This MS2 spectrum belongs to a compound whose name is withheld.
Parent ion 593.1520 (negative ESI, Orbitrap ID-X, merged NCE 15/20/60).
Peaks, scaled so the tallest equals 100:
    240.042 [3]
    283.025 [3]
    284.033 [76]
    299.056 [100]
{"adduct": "[M-H]-", "precursor_ion": "C27H29O15-", "fragments": "299.056 C16H11O6-, 284.033 C15H8O6-, 283.025 C15H7O6-, 240.042 C14H8O4-", "formula": "C27H30O15", "rdbe": "13", "np_class": "Shikimates and Phenylpropanoids; Isoflavonoids; Isoflavones", "groups": "phenol; alcohol; methoxy; glycoside; benzene ring", "name": "Tectorigenin 7-O-xylosylglucoside", "smiles": "C1(O)COC(OCC2OC(Oc3cc4occ(-c5ccc(O)cc5)c(=O)c4c(O)c3OC)C(O)C(O)C2O)C(O)C1O"}
